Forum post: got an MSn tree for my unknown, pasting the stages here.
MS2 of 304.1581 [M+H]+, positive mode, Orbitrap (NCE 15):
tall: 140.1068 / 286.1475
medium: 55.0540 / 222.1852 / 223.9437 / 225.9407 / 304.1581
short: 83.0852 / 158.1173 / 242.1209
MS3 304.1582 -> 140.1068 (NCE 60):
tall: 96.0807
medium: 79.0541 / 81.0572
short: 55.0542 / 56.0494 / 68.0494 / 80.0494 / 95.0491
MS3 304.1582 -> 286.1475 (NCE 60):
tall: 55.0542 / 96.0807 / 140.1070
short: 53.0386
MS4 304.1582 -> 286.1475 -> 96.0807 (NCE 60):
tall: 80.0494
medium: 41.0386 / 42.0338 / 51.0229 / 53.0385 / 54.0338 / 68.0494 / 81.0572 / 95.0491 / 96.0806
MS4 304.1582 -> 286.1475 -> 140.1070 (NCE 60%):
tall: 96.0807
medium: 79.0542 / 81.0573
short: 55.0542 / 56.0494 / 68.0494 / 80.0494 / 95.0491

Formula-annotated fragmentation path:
C14H26NO4S+ -(C6H12O3S)-> C8H14NO+
C14H26NO4S+ -(H2O)-> C14H24NO3S+ -(C8H14O3S)-> C6H10N+
C14H26NO4S+ -(H2O)-> C14H24NO3S+ -(C6H10O2S)-> C8H14NO+
- Which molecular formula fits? C14H25NO4S
- Putative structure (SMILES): O=C(O)CCC1CCCN(S(=O)(=O)CCC2CCC2)C1
